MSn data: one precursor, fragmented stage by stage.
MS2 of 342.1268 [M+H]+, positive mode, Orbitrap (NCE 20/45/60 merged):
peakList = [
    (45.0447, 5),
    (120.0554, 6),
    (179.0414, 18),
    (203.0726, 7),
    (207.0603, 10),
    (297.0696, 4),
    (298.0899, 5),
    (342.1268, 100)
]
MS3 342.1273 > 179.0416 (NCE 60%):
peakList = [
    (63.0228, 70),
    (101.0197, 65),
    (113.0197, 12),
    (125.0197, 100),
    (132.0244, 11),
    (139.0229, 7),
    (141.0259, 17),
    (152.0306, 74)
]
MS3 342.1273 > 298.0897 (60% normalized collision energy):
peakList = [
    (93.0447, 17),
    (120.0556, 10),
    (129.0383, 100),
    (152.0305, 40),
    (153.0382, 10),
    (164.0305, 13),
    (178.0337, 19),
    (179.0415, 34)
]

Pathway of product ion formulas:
C16H14F2N7+ -(CH4N2)-> C15H10F2N5+
Empirical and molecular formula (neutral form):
C16H13F2N7
Propose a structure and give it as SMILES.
CCc1nn(-c2cc(Nc3c(F)cccc3F)ncn2)c(N)c1C#N
